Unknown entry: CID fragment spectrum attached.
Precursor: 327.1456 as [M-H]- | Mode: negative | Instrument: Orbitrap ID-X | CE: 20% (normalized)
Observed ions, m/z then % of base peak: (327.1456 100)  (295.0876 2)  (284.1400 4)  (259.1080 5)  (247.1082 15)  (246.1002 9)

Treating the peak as [M-H]- leaves a neutral of 327.1456 + 1.0073 = 328.1529 Da.
How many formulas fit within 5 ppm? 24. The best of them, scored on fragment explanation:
C14H24ClF3N2O -0.2 ppm, 82%
C15H22F2N4S -1.4 ppm, 82%
C17H20N4O3 -2.0 ppm, 93%
C9H22ClFN8O2 -2.9 ppm, 93%
C12H23F3N4OS -4.8 ppm, 93%
Fragment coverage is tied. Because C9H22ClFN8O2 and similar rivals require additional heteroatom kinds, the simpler C17H20N4O3 is chosen (-2.0 ppm; RDBE 10).
Key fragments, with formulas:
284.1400 C16H18N3O2-, loss of isocyanic acid (CHNO)
259.1080 C14H15N2O3-, loss of C3H4N2
247.1082 C13H15N2O3-, loss of C4H4N2
246.1002 C13H14N2O3-, loss of C4H5N2
Cleavage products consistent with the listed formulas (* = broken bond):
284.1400 *C(Cc1cnc[nH]1)C(=O)N(*)CCCc1cccc(OC)c1
259.1080 *CC1NC(=O)N(CCCc2cccc(OC)c2)C1=O
247.1082 *C1NC(=O)N(CCCc2cccc(OC)c2)C1=O
246.1002 *C1NC(=O)N(CCCc2cccc(OC)c2)C1=O
Structure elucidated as COc1cccc(CCCN2C(=O)NC(Cc3cnc[nH]3)C2=O)c1; its formula is C17H20N4O3.
